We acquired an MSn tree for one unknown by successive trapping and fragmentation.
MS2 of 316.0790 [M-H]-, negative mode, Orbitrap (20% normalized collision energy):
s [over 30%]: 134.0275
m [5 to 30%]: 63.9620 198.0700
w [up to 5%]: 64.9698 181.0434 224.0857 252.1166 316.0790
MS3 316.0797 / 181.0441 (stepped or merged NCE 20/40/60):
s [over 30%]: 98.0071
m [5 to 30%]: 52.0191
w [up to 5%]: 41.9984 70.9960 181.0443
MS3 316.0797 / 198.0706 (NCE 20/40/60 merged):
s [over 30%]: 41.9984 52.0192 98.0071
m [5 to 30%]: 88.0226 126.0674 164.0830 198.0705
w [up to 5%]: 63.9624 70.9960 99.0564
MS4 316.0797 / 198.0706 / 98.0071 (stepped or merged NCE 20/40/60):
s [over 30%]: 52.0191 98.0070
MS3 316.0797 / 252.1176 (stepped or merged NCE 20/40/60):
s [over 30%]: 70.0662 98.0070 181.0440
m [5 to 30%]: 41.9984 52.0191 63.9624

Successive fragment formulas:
C12H18N3O3S2-, minus C4H9NO2S gives C8H9N2OS-
C12H18N3O3S2-, minus C4H6O2S gives C8H12N3OS-, minus C4H8N2O gives C4H4NS-
C12H18N3O3S2-, minus O2S gives C12H18N3OS-
{"formula": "C12H19N3O3S2", "smiles": "CCC(NC(=O)N1CCS(=O)(=O)CC1)c1nc(C)cs1"}
